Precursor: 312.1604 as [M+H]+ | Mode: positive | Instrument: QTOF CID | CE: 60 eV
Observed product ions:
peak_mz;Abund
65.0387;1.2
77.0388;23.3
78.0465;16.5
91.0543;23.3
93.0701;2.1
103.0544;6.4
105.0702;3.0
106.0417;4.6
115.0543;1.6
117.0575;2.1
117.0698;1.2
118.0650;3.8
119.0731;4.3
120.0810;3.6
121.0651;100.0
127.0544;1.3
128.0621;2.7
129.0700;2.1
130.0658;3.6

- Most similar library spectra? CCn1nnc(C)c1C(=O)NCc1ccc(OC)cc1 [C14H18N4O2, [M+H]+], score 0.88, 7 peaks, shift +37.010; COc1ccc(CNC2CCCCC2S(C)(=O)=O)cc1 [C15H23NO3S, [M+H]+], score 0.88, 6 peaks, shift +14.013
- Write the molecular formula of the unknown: C19H21NO3
- Formula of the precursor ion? C19H22NO3+
- Main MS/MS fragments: 121.0651 C8H9O+; 119.0731 C8H9N+; 118.0650 C8H8N+; 106.0417 C7H6O+; 103.0544 C8H7+; 91.0543 C7H7+; 78.0465 C6H6+; 77.0388 C6H5+
- Loss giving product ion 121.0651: C11H13NO2
- What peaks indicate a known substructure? 121.0651 = methoxybenzyl, 91.0543 = benzyl/tropylium, 77.0388 = phenyl
- Write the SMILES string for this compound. COc1ccc(CC(=O)N2CCOC(c3ccccc3)C2)cc1
